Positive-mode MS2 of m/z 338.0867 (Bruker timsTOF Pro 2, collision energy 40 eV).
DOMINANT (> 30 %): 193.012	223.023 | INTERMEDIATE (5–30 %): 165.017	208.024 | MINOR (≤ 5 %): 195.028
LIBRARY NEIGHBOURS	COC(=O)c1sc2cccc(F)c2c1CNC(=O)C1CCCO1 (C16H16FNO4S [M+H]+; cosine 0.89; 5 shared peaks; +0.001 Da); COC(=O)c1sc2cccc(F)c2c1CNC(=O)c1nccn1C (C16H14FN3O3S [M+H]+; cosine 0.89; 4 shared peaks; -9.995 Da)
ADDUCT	[M+H]+
CANDIDATE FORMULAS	C15H15NO8 (-1.0 ppm), C12H15F3N3O3P (-2.6 ppm), C16H16FNO4S (+3.0 ppm), C14H16ClN5OS (+8.9 ppm); 83 CHNOPSFCl formulas within 10 ppm
FORMULA	C16H16FNO4S
RDBE	9
GROUPS	ester; amide; methoxy; benzene ring; thiophene; aryl fluoride
SMILES	COC(=O)c1sc2cccc(F)c2c1CNC(=O)C1CCOC1
